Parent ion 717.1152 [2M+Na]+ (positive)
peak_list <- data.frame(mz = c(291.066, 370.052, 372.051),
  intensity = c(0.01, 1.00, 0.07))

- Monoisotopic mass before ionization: 347.0628
- Proposed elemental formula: C17H14FNO4S
- MS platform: Bruker timsTOF Pro 2
- Energy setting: 20/40/60 eV combined
- CCS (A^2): 244.8
